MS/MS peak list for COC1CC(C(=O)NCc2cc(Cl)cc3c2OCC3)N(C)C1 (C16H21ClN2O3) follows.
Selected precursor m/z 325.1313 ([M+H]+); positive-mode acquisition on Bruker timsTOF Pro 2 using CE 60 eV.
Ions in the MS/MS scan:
82.066 100
114.092 9
67.042 7
139.031 6
103.055 4
77.039 3
167.026 3
104.062 3
80.050 2
CCS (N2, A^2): 177.4
